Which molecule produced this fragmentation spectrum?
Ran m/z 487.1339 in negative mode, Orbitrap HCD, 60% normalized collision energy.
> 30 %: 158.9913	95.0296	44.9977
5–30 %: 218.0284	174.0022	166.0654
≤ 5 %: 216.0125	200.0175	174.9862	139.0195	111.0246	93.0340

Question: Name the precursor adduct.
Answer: [M+HCOO]-
Question: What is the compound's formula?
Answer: C23H23FN2O4S
Question: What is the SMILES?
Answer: O=S(=O)(c1ccc(F)cc1)N(CCO)CC(O)Cn1c2ccccc2c2ccccc21
